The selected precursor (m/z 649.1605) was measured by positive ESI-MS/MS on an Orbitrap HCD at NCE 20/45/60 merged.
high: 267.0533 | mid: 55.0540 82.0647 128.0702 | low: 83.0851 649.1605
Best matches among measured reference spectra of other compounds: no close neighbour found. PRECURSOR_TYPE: [M+H]+. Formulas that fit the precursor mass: C15H33F5N6O12S2 (+2.2 ppm), C36H29F4O3PS (+3.3 ppm), C18H33ClN10O10S2 (+3.3 ppm), C29H34Cl2N6O3S2 (+3.3 ppm); 620 CHNOPSFCl formulas within 5 ppm. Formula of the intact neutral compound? C29H34Cl2N6O3S2. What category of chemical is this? Diazinanes / Piperazines. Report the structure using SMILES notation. O=C(Nc1nc(-c2cc(Cl)cs2)c(N2CCN(C3CCCCC3)CC2)s1)c1cnc(N2CCC(C(=O)O)CC2)c(Cl)c1. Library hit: Avatrombopag.
